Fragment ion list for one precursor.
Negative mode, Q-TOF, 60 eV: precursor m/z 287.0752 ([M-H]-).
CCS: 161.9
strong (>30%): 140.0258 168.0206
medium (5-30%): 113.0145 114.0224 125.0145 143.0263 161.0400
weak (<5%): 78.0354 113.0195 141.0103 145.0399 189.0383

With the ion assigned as [M-H]-, the free molecule has mass 287.0752 + 1.0073 = 288.0825.
Of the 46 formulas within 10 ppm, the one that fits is C14H10F2N4O (+0.7 ppm, RDBE 11).
What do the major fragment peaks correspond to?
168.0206 C9H2N3O-, loss of C5H7F2N
143.0263 C8H3N2O-, loss of C6H6F2N2
140.0258 C8H2N3-, loss of C6H7F2NO
125.0145 C8HN2-, loss of C6H8F2N2O
113.0145 C7HN2-, loss of C7H8F2N2O
For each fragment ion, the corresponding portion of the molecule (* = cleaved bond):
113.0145 *c1ccc2[nH]c(*)nc2c1
Identified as N-[2-(difluoromethyl)-1H-1,3-benzodiazol-5-yl]pyridine-3-carboxamide (C14H10F2N4O); SMILES: O=C(Nc1ccc2[nH]c(C(F)F)nc2c1)c1cccnc1
